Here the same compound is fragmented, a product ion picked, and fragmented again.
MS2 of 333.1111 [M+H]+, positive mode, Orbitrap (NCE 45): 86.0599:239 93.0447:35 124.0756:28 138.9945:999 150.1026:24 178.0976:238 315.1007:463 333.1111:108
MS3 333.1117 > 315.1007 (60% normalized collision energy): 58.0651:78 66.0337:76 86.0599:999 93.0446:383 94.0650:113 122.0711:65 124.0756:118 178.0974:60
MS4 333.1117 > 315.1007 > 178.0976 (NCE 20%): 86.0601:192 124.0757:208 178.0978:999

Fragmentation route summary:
C16H18ClN4O2+ -(H2O)-> C16H16ClN4O+ -(C7H4ClN)-> C9H12N3O+
formula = C16H17ClN4O2
smiles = O=C(NCc1nccc(N2CCOCC2)n1)c1ccccc1Cl
